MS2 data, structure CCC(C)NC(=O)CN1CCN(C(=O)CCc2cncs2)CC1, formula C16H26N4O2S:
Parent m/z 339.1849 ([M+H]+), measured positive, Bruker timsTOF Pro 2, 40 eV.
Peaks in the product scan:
70.0655[85]|82.0655[25]|84.0691[30]|98.0064[123]|99.0924[999]|112.0216[49]|140.0170[33]|183.0593[163]|200.1760[102]|209.0747[154]|238.1012[681]|240.0988[28]
